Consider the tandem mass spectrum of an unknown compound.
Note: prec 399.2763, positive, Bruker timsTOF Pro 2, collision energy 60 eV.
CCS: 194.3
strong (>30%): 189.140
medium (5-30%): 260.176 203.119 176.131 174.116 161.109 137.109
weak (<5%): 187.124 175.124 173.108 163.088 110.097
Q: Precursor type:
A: [M+H]+
Q: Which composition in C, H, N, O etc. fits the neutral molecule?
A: C23H34N4O2
Q: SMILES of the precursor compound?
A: Cn1c(C2CCCN2C(=O)C2CN(C(=O)C3CCCCC3)C2)nc2c1CCCC2
